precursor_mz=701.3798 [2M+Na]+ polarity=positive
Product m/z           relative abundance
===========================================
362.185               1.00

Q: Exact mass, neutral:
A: 339.1947
Q: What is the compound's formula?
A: C20H25N3O2
Q: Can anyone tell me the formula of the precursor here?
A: C40H50N6NaO4+
Q: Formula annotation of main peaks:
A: 362.185 C20H25N3NaO2+
Q: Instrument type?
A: Bruker timsTOF Pro 2
Q: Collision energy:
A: 40 eV
Q: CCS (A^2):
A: 262.1
